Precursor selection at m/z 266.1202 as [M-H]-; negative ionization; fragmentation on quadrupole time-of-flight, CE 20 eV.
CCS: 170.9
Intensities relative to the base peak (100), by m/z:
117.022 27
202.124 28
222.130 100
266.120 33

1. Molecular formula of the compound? C14H18FNO3
2. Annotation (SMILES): CCC(C)(CC)NC(=O)c1ccc(C(=O)O)cc1F
3. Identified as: 3-fluoro-4-[(3-methylpentan-3-yl)carbamoyl]benzoic acid
